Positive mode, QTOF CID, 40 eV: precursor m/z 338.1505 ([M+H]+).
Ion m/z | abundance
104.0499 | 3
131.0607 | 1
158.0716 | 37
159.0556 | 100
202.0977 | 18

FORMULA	C19H19N3O3
GROUPS	amide, alcohol, benzene ring, pyrazole
SMILES	Cn1nc(C(=O)N2CCOc3ccccc3C2CO)c2ccccc21
